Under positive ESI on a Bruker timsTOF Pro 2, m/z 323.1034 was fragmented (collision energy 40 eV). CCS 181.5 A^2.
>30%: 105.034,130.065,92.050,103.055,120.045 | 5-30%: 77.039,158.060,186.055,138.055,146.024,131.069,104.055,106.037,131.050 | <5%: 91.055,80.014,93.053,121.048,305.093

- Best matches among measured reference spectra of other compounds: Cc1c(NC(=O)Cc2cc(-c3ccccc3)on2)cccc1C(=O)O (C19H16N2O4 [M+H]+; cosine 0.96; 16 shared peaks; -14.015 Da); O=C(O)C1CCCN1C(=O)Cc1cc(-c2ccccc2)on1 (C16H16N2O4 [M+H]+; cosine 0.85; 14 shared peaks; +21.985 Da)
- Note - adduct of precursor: [M+H]+
- What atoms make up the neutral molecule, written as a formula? C18H14N2O4
- What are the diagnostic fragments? 105.034 = benzoyl; 77.039 = phenyl
- Structural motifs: carboxylic acid, amide, benzene ring
- Give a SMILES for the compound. c1(NC(=O)Cc2cc(-c3ccccc3)on2)cccc(C(=O)O)c1
- Name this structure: 3-[2-(5-phenyl-1,2-oxazol-3-yl)acetamido]benzoic acid
